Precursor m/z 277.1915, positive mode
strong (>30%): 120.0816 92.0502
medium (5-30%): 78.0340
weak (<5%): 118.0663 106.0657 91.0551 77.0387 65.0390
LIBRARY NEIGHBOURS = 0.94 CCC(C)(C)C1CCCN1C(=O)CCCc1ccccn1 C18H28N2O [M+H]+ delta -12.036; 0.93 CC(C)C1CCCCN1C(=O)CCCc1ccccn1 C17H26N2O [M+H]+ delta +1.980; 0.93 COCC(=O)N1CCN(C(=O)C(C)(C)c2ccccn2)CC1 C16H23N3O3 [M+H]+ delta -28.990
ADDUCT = [M+H]+
FORMULA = C16H24N2O2
SMILES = O=C(CCCc1ccccn1)NCC1CCCCC1O
INSTRUMENT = Bruker timsTOF Pro 2
COLLISION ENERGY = 60 eV
CCS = 169.9
